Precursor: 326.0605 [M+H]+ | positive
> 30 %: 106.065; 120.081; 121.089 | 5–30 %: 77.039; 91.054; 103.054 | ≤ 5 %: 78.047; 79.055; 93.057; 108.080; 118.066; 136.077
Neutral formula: C15H16ClNO3S
Calculated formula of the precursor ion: C15H17ClNO3S+
Product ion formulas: 121.089 C8H11N+; 120.081 C8H10N+; 106.065 C7H8N+; 103.054 C8H7+; 91.054 C7H7+; 79.055 C6H7+; 78.047 C6H6+; 77.039 C6H5+
Which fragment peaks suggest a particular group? 77.039 = phenyl
Elucidated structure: O(C)c1ccc(Cl)cc1S(=O)(=O)Nc1cccc(C)c1C
Name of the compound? 5-chloro-N-(2,3-dimethylphenyl)-2-methoxybenzene-1-sulfonamide
Which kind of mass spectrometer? Bruker timsTOF Pro 2
CE: 60 eV
Collision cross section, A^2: 170.9
